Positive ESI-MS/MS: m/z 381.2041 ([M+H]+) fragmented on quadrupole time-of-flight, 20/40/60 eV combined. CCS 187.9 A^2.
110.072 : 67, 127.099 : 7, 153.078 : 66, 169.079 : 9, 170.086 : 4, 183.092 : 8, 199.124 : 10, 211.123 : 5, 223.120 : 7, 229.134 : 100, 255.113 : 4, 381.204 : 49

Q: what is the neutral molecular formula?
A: C20H24N6O2
Q: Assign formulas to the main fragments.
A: 229.134 C14H17N2O+, 223.120 C10H15N4O2+, 199.124 C13H15N2+, 183.092 C12H11N2+, 169.079 C11H9N2+, 153.078 C6H9N4O+, 127.099 C5H11N4+, 110.072 C5H8N3+
Q: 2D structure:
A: Cc1nc(CCNC(=O)C2CCOC2c2ccnn2-c2ccccc2C)n[nH]1
